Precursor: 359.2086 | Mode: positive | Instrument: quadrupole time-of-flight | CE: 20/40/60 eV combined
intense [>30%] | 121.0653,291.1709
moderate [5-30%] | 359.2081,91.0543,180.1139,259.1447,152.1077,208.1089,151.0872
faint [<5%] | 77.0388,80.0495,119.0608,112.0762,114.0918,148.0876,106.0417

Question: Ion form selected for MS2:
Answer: [M+H]+
Question: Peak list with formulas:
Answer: 291.1709 C16H23N2O3+, 259.1447 C15H19N2O2+, 180.1139 C9H14N3O+, 121.0653 C8H9O+, 91.0543 C7H7+
Question: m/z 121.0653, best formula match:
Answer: C8H9O+
Question: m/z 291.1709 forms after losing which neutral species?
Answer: C3H4N2
Question: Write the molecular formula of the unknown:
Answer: C19H26N4O3
Question: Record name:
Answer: 2-[(4R)-2-(1H-imidazol-2-yl)-4-methoxypyrrolidin-1-yl]-N-[(3-methoxyphenyl)methyl]-N-methylacetamide
Question: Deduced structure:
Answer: COc1cccc(CN(C)C(=O)CN2CC(OC)CC2c2ncc[nH]2)c1
